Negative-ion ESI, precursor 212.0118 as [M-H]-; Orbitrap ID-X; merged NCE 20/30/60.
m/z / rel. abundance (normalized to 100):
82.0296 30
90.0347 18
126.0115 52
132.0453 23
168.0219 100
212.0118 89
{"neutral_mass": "213.0193", "formula": "C9H8ClNO3", "rdbe": "6", "groups": "carboxylic acid, amide, benzene ring, aryl chloride", "smiles": "CC(=O)Nc1ccc(C(=O)O)c(Cl)c1"}
